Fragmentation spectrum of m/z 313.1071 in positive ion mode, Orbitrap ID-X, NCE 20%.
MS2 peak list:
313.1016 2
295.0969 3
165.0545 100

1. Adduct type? [M+H]+
2. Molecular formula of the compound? C18H16O5
3. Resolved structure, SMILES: COc1ccc(C(=O)CC2OC(=O)c3ccccc32)cc1OC
